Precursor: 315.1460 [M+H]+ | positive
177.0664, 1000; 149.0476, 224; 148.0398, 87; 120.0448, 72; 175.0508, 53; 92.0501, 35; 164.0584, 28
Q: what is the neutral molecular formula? C16H18N4O3. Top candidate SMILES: Cn1c(=O)oc2ccc(NCc3nc(C4CCCC4)no3)cc21. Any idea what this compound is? 5-{[(3-cyclopentyl-1,2,4-oxadiazol-5-yl)methyl]amino}-3-methyl-2,3-dihydro-1,3-benzoxazol-2-one. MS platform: Bruker timsTOF Pro 2. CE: 40 eV. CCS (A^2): 181.9.
